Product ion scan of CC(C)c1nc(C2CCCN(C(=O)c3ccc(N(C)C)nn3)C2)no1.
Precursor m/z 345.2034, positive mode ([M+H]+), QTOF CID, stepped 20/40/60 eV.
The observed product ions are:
mass/charge;RA
79.043;0.08
93.046;0.10
94.066;0.16
95.062;0.07
122.060;0.16
150.067;0.59
275.162;0.09
345.204;1.00
